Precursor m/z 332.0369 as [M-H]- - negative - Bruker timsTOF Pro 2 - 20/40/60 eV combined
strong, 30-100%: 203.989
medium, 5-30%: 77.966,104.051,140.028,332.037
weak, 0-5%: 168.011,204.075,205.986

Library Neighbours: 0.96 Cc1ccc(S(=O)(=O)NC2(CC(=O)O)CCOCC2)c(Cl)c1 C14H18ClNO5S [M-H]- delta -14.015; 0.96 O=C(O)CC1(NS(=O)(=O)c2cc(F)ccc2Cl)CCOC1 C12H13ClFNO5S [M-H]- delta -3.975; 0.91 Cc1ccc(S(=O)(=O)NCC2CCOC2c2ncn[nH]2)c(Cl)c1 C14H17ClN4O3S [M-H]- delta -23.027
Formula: C13H16ClNO5S
Groups: carboxylic acid; sulfonamide; benzene ring; aryl chloride
Smiles: S(=O)(=O)(NC1(CC(=O)O)CCOC1)c1cc(C)ccc1Cl
